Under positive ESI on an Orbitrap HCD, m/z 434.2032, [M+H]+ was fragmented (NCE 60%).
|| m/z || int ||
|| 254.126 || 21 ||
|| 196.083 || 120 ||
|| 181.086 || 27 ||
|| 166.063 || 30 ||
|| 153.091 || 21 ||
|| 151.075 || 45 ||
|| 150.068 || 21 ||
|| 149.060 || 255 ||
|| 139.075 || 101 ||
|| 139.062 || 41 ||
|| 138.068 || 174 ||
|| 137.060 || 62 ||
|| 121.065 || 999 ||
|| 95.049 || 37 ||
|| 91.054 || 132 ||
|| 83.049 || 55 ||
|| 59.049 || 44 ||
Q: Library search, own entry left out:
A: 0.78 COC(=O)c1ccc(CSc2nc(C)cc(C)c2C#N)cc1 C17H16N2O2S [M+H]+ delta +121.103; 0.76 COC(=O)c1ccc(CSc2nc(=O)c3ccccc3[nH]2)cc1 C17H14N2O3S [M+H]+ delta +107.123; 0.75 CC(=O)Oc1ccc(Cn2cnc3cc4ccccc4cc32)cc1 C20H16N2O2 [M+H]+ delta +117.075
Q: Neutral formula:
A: C20H27N5O6
Q: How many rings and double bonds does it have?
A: 10
Q: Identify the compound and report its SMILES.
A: COCCn1c(NC(CO)c2ccc(OC)c(OC)c2)nc2c1c(=O)n(C)c(=O)n2C
Q: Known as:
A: Sdz mks 492
